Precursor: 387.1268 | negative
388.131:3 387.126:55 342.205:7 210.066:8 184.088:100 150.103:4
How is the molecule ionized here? [M-H]-. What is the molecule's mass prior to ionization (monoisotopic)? 388.1336. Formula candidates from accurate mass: C22H17FN4O2 (+1.3 ppm), C12H23F6N2O3P (-2.5 ppm), C13H20F4N4O5 (-7.5 ppm); 133 CHNOPSFCl formulas within 10 ppm. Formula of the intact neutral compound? C22H17FN4O2. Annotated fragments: 210.066 C12H8N3O-; 184.088 C11H10N3-. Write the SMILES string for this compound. O=C(Cc1coc(-c2ccc(F)cc2)n1)Nc1ccccc1Nc1ccncc1. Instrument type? Bruker timsTOF Pro 2. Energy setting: stepped 20/40/60 eV. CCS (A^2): 202.2.
